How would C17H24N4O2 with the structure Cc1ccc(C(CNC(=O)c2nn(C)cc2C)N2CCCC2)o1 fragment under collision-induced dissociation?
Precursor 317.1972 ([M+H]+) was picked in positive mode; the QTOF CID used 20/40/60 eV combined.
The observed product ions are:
123.0562:999[C6H7N2O+] 164.0828:23[C8H10N3O+] 204.1136:42[C11H14N3O+] 217.0977:53[C12H13N2O2+] 228.1139:79[C13H14N3O+] 246.1249:406[C13H16N3O2+]
